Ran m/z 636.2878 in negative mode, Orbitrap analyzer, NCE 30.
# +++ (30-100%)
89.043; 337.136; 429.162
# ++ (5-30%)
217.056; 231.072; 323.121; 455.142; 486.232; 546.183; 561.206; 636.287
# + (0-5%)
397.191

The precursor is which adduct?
[M-H]-
Formula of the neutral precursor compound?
C38H43N3O4S
Unsaturation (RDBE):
19
Compound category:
Pyridines and derivatives / Phenylpyridines
SMILES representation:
CCOc1ccc(-c2ccc(Cn3c(CC(C)(C)C(=O)O)c(SC(C)(C)C)c4cc(OCc5ccc(C)cn5)ccc43)cc2)cn1
Compound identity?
Fiboflapon
